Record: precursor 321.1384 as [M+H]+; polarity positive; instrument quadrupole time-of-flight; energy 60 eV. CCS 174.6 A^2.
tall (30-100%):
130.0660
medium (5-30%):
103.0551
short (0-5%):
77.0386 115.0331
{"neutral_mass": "320.1307", "fragments": "130.0660 C9H8N+; 103.0551 C8H7+", "diagnostic_ions": "77.0386 = phenyl", "formula": "C15H20N4O2S", "smiles": "CCn1cc(S(=O)(=O)NC2Cc3ccccc3C2N)nc1C", "name": "N-[(1R,2R)-1-amino-2,3-dihydro-1H-inden-2-yl]-1-ethyl-2-methyl-1H-imidazole-4-sulfonamide"}
